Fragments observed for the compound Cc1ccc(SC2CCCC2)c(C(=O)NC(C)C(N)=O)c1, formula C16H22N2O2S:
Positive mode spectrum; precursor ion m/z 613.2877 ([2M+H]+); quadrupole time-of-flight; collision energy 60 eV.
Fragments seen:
Big peaks	201.0739 [C13H13S+]
Mid-size peaks	151.0208 [C8H7OS+] / 219.0839 [C13H15OS+]
Small peaks	168.0932 / 175.0570 [C11H11S+] / 176.0609
